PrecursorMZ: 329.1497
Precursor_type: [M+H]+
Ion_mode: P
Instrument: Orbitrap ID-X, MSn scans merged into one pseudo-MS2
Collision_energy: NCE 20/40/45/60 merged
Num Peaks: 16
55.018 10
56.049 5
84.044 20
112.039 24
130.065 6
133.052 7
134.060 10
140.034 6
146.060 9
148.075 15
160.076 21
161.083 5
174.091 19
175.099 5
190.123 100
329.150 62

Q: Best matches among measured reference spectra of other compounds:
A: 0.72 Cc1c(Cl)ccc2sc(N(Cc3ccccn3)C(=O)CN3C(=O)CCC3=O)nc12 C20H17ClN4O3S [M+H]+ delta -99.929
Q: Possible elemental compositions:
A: C18H20N2O4 (+0.4 ppm), C13H21ClN6O2 (+3.0 ppm), C15H21FN2O5 (-3.1 ppm), C11H17F5N6 (-3.2 ppm), C19H16N6 (-3.7 ppm); 25 CHNOPSFCl formulas within 5 ppm
Q: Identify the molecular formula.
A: C18H20N2O4
Q: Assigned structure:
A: CC1=CC(C)(C)Nc2ccc(OC(=O)CN3C(=O)CCC3=O)cc21
